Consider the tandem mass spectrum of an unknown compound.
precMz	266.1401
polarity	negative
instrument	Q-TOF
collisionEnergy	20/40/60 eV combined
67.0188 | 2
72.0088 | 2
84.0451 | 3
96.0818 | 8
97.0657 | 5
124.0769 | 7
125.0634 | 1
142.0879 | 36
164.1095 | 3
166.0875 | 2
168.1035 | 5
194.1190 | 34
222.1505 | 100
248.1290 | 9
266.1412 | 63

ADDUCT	[M-H]-
FORMULA	C14H21NO4
SMILES	CCC1CCC(C(=O)NC2CC2C2CC2C(=O)O)O1
NAME	(1RS&,1'RS&&,2RS&,2'RS&&)-2'-[(2RS,5RS)-5-ethyloxolane-2-amido]-[1,1'-bi(cyclopropane)]-2-carboxylic acid
